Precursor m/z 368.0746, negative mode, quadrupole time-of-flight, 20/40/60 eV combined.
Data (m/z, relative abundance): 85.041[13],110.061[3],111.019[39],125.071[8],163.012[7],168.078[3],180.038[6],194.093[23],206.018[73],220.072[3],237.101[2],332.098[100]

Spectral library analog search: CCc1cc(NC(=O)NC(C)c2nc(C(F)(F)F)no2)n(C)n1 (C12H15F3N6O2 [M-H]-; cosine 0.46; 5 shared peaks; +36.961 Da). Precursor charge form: [M+Cl]-. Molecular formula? C12H14F3N5O3. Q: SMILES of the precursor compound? CC(C)c1cc(NC(=O)NC(C)c2nc(C(F)(F)F)no2)no1.
